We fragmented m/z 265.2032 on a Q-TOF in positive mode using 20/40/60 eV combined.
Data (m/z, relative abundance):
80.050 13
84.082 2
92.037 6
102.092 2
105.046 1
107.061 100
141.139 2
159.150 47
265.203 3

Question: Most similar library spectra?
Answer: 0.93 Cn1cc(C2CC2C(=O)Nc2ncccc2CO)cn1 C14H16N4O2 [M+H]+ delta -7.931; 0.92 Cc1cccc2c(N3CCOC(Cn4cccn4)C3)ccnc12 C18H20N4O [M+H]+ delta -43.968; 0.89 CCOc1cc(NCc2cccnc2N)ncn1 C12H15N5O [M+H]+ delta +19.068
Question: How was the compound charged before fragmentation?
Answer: [M+H]+
Question: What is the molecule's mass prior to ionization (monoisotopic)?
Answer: 264.1950
Question: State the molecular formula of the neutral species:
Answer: C14H24N4O
Question: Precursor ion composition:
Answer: C14H25N4O+
Question: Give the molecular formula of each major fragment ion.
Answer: 159.150 C8H19N2O+; 107.061 C6H7N2+; 92.037 C5H4N2+; 80.050 C5H6N+
Question: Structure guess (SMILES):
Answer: CC(O)CN1CCN(Cc2ccc(N)nc2)CC1C
